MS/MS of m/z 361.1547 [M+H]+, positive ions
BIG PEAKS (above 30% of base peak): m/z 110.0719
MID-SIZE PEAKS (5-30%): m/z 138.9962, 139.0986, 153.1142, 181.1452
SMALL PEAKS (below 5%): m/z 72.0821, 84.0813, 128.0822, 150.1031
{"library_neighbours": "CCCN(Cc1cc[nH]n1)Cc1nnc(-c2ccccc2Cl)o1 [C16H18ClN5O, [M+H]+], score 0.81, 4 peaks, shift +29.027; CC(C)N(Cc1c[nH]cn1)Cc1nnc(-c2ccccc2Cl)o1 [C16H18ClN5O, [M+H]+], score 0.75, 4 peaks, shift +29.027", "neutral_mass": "360.1465", "formula": "C17H21ClN6O", "fragments": "181.1452 C9H17N4+; 153.1142 C7H13N4+; 139.0986 C6H11N4+; 110.0719 C5H8N3+", "groups": "tertiary amine; benzene ring; aryl chloride", "smiles": "CCCN(Cc1n[nH]c(CC)n1)Cc1nnc(-c2ccccc2Cl)o1", "instrument": "Bruker timsTOF Pro 2", "collision_energy": "60 eV", "ccs": "188.9"}
